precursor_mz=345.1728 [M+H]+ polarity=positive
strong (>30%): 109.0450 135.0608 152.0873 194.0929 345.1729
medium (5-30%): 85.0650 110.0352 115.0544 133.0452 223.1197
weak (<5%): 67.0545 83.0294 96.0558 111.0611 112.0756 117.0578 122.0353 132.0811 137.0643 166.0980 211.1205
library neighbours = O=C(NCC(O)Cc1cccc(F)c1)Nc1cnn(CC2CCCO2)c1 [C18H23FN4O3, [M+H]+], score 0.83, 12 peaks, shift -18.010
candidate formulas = C18H21FN4O2 (+1.9 ppm), C10H28N6O3S2 (-2.6 ppm), C17H29ClN2OS (-9.8 ppm); 56 CHNOPSFCl formulas within 10 ppm
formula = C18H21FN4O2
precursor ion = C18H22FN4O2+
fragments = 223.1197 C10H15N4O2+; 194.0929 C9H12N3O2+; 152.0873 C9H11FN+; 135.0608 C9H8F+; 133.0452 C9H6F+; 115.0544 C9H7+; 109.0450 C7H6F+; 85.0650 C5H9O+
diagnostic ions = 109.0450 = fluorobenzyl
rdbe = 10
smiles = O=C(Nc1cnn(CC2CCCO2)c1)NC1CC1c1cccc(F)c1
name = 3-[2-(3-fluorophenyl)cyclopropyl]-1-{1-[(oxolan-2-yl)methyl]-1H-pyrazol-4-yl}urea
instrument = Bruker timsTOF Pro 2
collision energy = 20/40/60 eV combined
ccs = 187.2
